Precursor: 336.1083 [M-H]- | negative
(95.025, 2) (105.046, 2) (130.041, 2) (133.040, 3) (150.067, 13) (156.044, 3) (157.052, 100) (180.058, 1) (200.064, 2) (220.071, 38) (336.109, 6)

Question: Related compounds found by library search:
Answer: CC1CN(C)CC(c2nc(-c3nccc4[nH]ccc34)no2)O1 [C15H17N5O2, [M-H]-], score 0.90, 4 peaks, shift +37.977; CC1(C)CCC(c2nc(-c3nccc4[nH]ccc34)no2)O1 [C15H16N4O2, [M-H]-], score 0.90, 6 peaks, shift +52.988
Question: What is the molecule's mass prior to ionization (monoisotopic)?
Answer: 337.1150
Question: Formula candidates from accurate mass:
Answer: C15H14F3N5O (+1.6 ppm), C16H19NO7 (-1.7 ppm), C15H19F4NOS (+9.6 ppm); 59 CHNOPSFCl formulas within 10 ppm
Question: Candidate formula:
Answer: C15H14F3N5O
Question: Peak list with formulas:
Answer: 220.071 C8H9F3N3O-, 157.052 C8H5N4-, 150.067 C7H8N3O-
Question: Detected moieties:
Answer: tertiary amine; pyridine; pyrrolidine; trifluoromethyl
Question: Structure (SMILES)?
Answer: FC(F)(F)CN1CCC(c2nc(-c3nccc4[nH]ccc34)no2)C1
Question: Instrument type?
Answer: Bruker timsTOF Pro 2
Question: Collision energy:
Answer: stepped 20/40/60 eV
Question: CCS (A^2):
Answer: 179.7
